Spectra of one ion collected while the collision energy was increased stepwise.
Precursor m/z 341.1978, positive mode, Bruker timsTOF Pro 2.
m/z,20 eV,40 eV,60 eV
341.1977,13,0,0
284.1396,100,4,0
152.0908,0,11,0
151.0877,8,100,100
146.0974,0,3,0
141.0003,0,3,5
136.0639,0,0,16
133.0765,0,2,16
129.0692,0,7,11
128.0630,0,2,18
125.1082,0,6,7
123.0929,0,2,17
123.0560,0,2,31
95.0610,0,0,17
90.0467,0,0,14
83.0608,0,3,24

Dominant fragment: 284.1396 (C16H18N3O2+) at low energy, 151.0877 (C8H11N2O+) at high energy.
Precursor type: [M+H]+
Assigned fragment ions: 284.1396 C16H18N3O2+, 151.0877 C8H11N2O+, 136.0639 C7H8N2O+, 133.0765 C8H9N2+, 123.0929 C7H11N2+, 123.0560 C6H7N2O+, 90.0467 C7H6+, 83.0608 C4H7N2+
Formula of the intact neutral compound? C19H24N4O2
Putative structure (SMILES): Cc1n[nH]c(C(C)C)c1C(=O)NCc1ccc(C(=O)NC2CC2)cc1
